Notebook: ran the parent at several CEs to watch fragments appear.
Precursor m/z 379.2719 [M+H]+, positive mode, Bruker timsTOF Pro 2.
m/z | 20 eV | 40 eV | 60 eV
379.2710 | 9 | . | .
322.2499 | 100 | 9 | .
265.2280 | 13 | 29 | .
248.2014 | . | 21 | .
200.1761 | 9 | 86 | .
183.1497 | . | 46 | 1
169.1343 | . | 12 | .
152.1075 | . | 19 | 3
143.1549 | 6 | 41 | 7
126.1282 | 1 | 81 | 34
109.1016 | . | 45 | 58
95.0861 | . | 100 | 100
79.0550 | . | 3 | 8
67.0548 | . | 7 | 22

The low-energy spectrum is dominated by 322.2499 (C18H32N3O2+), the high-energy spectrum by 95.0861 (C7H11+).
1. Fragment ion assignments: 322.2499 C18H32N3O2+, 265.2280 C16H29N2O+, 248.2014 C16H26NO+, 200.1761 C10H22N3O+, 183.1497 C10H19N2O+, 169.1343 C9H17N2O+, 152.1075 C9H14NO+, 143.1549 C8H19N2+
2. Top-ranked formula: C20H34N4O3
3. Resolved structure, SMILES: CNC(=O)NCC(=O)NCC1CCC(CNC(=O)C2CCC3CC3C2)CC1
